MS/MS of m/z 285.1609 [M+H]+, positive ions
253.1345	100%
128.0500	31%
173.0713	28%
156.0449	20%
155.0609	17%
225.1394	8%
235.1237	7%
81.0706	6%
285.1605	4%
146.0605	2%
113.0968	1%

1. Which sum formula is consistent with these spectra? C17H20N2O2
2. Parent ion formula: C17H21N2O2+
3. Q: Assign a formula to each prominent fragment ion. 253.1345 C16H17N2O+, 173.0713 C10H9N2O+, 128.0500 C9H6N+
4. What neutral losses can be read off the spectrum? CH4O (methanol) to 253.1345
5. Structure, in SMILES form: COC1(C(C)NC(=O)c2nccc3ccccc23)CCC1
6. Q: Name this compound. N-[1-(1-methoxycyclobutyl)ethyl]isoquinoline-1-carboxamide
7. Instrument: Bruker timsTOF Pro 2
8. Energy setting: 20 eV
